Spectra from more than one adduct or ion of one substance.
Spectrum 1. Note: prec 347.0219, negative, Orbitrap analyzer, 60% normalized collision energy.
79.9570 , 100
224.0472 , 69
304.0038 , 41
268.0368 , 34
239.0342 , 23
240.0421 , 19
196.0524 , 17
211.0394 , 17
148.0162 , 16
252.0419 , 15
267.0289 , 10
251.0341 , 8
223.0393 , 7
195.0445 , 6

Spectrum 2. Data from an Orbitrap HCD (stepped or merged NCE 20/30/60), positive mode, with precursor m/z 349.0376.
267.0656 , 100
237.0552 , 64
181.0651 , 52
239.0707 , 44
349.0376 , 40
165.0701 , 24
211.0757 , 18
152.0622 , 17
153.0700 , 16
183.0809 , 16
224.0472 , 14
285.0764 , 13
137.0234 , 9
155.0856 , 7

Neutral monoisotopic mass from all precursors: 348.0292 from 347.0219 as [M-H]-, 348.0303 from 349.0376 as [M+H]+.
1. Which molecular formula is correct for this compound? C16H12O7S
2. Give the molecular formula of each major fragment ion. from the [M+H]+ precursor, 267.0656 C16H11O4+, 239.0707 C15H11O3+, 237.0552 C15H9O3+, 224.0472 C14H8O3+, 211.0757 C14H11O2+
3. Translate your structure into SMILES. COc1ccc(-c2coc3cc(O)ccc3c2=O)cc1S(=O)(=O)O
